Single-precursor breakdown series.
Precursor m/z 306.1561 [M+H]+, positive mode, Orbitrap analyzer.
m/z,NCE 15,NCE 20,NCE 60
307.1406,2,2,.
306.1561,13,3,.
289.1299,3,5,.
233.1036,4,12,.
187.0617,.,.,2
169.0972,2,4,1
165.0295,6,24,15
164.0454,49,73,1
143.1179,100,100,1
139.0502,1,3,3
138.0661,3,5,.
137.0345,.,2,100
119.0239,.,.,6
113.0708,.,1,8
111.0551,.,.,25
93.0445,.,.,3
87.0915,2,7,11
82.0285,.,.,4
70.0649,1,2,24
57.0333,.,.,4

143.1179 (C7H15N2O+) is most intense at low collision energy but is overtaken by 137.0345 (C6H5N2O2+) at high collision energy.
Question: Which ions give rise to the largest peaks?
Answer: 233.1036 C11H13N4O2+; 164.0454 C7H6N3O2+; 143.1179 C7H15N2O+; 137.0345 C6H5N2O2+; 111.0551 C5H7N2O+; 87.0915 C4H11N2+; 70.0649 C4H8N+
Question: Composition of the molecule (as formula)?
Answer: C14H19N5O3
Question: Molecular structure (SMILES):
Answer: c1cc(C(N)=O)ncc1NC(=O)NC1CCN(C(=O)CC)C1
